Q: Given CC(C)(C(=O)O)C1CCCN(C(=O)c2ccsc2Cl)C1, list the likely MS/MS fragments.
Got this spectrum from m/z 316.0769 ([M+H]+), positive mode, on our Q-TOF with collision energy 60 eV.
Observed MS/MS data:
144.9518 1.00 "C5H2ClOS+"
116.9568 0.23 "C4H2ClS+"
72.9849 0.09
81.9879 0.07 "C4H2S+"
Collision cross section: 165.3
